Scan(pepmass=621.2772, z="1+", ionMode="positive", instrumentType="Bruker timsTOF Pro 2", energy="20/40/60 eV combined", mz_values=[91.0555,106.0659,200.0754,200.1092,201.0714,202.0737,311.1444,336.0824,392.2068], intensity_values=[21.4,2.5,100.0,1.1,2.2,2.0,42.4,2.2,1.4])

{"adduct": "[2M+H]+", "formula": "C15H22N2O3S", "smiles": "O=C(NCCS(=O)(=O)Cc1ccccc1)NC1CCCC1"}
